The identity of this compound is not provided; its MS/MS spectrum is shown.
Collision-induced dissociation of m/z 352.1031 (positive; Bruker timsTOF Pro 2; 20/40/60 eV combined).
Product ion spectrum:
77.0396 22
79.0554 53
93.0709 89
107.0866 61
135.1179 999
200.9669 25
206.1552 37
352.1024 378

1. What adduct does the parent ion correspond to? [M+H]+
2. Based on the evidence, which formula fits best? C16H22BrN3O
3. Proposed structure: O=C(CCn1cc(Br)cn1)NC1C2CC3CC(C2)CC1C3
